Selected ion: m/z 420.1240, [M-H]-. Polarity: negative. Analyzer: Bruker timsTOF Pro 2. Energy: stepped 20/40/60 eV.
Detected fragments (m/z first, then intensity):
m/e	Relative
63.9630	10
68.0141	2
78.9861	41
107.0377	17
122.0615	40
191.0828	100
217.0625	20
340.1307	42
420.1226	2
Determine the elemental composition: C19H23N3O6S
Resolved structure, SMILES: COc1cccc(NC(=O)CN(CC(=O)Nc2cccc(OC)c2)S(C)(=O)=O)c1
